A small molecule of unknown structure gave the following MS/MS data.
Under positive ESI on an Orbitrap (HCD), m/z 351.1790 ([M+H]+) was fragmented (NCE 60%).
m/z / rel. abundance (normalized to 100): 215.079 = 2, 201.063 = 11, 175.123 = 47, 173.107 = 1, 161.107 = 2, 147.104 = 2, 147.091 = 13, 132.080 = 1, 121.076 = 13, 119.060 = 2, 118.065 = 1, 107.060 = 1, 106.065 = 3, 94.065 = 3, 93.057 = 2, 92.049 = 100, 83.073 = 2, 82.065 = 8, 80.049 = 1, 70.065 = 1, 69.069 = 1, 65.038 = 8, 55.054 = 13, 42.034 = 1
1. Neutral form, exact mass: 350.1718
2. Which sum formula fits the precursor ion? C18H22F3N4+
3. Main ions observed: 175.123 C11H15N2+, 147.091 C9H11N2+, 121.076 C7H9N2+, 92.049 C6H6N+, 55.054 C4H7+
4. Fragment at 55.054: C4H7+
5. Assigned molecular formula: C18H21F3N4
6. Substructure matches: tertiary amine, pyridine, piperidine, trifluoromethyl
7. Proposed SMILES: C1C(N(C)c2ncccc2C(F)(F)F)CCCN1Cc1ccncc1
